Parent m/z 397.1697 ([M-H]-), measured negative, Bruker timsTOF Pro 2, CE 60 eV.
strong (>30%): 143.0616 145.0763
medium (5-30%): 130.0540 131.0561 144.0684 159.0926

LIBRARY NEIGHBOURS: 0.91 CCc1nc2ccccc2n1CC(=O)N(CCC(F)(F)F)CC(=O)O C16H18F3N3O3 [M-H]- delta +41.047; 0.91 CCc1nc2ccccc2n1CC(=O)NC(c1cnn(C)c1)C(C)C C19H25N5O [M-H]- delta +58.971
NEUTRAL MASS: 398.1776
FORMULA: C21H26N4O2S
PRECURSOR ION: C21H25N4O2S-
FRAGMENTS: 159.0926 C10H11N2-; 145.0763 C9H9N2-; 143.0616 C9H7N2-; 130.0540 C8H6N2-
SMILES: CCc1nc2ccccc2n1CC(=O)NCC(c1cccs1)N1CCOCC1
